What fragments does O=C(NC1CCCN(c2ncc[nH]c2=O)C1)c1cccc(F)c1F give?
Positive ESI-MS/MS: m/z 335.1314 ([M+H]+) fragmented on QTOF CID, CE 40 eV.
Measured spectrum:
High (30-100%): 124.0510 [C5H6N3O+],141.0154 [C7H3F2O+],150.0669,178.0984. Mid (5-30%): 97.0396 [C4H5N2O+],112.0509 [C4H6N3O+],137.0716,224.0891 [C12H12F2NO+].
CCS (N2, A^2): 172.8
